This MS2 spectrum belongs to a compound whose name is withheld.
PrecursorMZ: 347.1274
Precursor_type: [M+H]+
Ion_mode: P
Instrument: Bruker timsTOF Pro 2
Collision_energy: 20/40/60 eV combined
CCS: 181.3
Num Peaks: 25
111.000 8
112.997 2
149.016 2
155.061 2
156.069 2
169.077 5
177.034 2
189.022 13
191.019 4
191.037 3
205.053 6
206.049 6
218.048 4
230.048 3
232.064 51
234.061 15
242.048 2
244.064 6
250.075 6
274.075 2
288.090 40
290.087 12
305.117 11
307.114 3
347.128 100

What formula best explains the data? C17H19ClN4O2. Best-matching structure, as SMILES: c1cc(-c2ccccc2Cl)nnc1N1CCOC(CNC(C)=O)C1.
